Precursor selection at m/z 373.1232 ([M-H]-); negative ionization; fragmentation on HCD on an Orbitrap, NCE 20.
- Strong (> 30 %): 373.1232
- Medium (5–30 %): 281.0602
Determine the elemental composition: C19H22N2O4S. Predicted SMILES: O=C(Cc1ccccc1)Nc1ccc(S(=O)(=O)NCC2CCCO2)cc1.
